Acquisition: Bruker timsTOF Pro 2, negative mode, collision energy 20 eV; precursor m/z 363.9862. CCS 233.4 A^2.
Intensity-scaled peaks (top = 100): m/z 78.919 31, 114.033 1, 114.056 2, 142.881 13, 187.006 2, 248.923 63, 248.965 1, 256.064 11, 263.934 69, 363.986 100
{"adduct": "[M-H]-", "formula": "C12H16BrNO5S", "smiles": "S(=O)(=O)(NC(CCC)C(=O)O)c1ccc(OC)cc1Br", "name": "2-(2-bromo-4-methoxybenzenesulfonamido)pentanoic acid"}
